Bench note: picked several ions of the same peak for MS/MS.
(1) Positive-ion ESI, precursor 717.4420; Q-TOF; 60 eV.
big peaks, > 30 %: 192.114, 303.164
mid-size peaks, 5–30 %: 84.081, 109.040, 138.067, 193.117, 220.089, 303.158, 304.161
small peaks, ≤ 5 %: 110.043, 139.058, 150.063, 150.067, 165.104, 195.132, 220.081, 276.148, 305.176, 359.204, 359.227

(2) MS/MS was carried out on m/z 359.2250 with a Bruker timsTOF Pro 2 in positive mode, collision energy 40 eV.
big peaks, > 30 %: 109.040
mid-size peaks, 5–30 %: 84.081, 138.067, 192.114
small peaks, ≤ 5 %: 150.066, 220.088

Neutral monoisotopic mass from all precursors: 358.2174 from 717.4420 as [2M+H]+; 358.2177 from 359.2250 as [M+H]+.
{"formula": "C20H27FN4O", "fragments": "from the [2M+H]+ precursor, 303.158 C19H19N4+, 192.114 C10H14N3O+, 109.040 C5H5N2O+, 84.081 C5H10N+", "name": "1-(1-tert-butyl-5-methyl-1H-pyrazole-3-carbonyl)-N-(2-fluorophenyl)piperidin-4-amine", "smiles": "Fc1ccccc1NC1CCN(C(=O)c2cc(C)n(C(C)(C)C)n2)CC1"}
